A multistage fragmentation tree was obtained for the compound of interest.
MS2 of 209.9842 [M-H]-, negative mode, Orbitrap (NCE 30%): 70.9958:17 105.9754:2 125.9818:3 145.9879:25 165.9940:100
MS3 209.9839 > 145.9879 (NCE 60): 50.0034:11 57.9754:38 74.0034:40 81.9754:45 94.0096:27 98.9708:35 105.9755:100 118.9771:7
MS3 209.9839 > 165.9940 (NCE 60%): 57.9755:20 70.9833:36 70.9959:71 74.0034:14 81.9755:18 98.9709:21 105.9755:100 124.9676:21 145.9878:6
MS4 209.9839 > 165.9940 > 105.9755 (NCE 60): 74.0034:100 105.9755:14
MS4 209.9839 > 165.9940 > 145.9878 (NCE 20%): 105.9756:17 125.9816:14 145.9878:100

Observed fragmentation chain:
C6H3F3NO2S- -(CHFO2)-> C5H2F2NS-
C6H3F3NO2S- -(CO2)-> C5H3F3NS- -(F3H3)-> C5NS-
C6H3F3NO2S- -(CO2)-> C5H3F3NS- -(FH)-> C5H2F2NS-
Q: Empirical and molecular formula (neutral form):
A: C6H4F3NO2S
Q: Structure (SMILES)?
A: C(F)(F)(F)c1csc(CC(=O)O)n1
